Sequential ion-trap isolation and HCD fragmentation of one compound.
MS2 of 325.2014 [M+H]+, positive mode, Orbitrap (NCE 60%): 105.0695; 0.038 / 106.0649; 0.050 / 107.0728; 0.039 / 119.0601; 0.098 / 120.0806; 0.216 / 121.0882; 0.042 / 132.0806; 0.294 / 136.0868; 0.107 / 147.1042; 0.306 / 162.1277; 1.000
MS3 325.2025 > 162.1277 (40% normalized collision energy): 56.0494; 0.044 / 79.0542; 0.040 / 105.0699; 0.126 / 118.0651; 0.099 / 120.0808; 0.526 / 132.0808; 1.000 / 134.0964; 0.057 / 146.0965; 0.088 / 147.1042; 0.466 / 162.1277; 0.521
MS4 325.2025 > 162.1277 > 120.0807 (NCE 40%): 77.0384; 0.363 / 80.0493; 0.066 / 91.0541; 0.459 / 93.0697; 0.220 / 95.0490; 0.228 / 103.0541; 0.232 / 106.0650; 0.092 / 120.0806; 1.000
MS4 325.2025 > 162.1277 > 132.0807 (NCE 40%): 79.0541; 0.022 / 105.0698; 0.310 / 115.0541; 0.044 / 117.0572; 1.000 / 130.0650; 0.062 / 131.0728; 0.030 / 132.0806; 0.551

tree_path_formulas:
C19H25N4O+ -(C8H9N3O)-> C11H16N+ -(C3H6)-> C8H10N+
C19H25N4O+ -(C8H9N3O)-> C11H16N+ -(C2H6)-> C9H10N+
1. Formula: C19H24N4O
2. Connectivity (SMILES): CCC(Nc1ccc(C)cc1C)C(=O)NN=Cc1cccc(C)n1
3. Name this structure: 2-(2,4-dimethylanilino)-N'-[(6-methyl-2-pyridinyl)methylene]butanohydrazide
